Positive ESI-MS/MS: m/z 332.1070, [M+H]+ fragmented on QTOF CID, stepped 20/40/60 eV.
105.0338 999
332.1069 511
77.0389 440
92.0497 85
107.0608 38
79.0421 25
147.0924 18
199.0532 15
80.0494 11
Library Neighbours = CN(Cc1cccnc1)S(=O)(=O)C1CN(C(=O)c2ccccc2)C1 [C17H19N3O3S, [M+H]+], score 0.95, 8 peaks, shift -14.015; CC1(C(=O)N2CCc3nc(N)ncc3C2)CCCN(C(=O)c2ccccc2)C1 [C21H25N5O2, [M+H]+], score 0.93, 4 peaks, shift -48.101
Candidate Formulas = C9H23ClN5O2PS (-0.4 ppm), C16H17N3O3S (+2.0 ppm), C8H16ClF2N7O3 (+7.9 ppm); 67 CHNOPSFCl formulas within 10 ppm
Formula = C16H17N3O3S
Diagnostic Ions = 105.0338 = benzoyl; 77.0389 = phenyl
Smiles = O=C(c1ccccc1)N1CC(S(=O)(=O)NCc2cccnc2)C1
